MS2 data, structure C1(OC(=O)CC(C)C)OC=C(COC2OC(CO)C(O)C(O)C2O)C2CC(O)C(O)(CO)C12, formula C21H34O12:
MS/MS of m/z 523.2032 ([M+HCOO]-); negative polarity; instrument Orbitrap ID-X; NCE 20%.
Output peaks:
297.1330/69
281.1227/75
179.0558/1000
161.0453/182
143.0348/128
119.0349/219
113.0243/128
101.0607/127
101.0243/131
89.0243/458
71.0137/122
59.0136/158
